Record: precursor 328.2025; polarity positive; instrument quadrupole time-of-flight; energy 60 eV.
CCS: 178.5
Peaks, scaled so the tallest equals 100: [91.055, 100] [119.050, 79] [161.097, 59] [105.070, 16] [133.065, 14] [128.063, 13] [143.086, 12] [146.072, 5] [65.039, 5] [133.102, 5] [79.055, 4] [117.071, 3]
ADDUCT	[M+H]+
FORMULA	C19H25N3O2
GROUPS	secondary amine; benzene ring; imidazole
SMILES	Cn1ccnc1C1OCCC1NCc1ccc2c(c1)CC(C)(C)O2
